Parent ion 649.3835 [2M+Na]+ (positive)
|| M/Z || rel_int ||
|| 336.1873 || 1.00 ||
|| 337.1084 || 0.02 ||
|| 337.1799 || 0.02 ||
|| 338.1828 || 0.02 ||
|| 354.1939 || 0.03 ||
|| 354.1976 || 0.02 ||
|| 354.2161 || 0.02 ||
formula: C16H25F2N3O
instrument: Bruker timsTOF Pro 2
collision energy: 40 eV
ccs: 252.8
